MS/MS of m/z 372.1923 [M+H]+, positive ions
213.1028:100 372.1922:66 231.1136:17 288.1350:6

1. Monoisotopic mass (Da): 371.1845
2. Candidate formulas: C14H31Cl2N5O2 (-1.2 ppm), C20H25N3O4 (+1.4 ppm), C14H26N7O3P (+4.2 ppm), C13H30N3O7P (+7.8 ppm), C17H35ClFNS2 (-9.0 ppm); 61 CHNOPSFCl formulas within 10 ppm
3. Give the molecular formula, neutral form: C20H25N3O4
4. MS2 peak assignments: 288.1350 C15H18N3O3+; 213.1028 C13H13N2O+
5. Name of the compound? 2-(1-{3-[(3,5-dimethyl-1H-pyrazol-1-yl)methyl]phenyl}-N-(oxan-4-yl)formamido)acetic acid
6. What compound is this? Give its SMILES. Cc1cc(C)n(Cc2cccc(C(=O)N(CC(=O)O)C3CCOCC3)c2)n1
7. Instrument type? Bruker timsTOF Pro 2
8. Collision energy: 20 eV
9. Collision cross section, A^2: 188.4
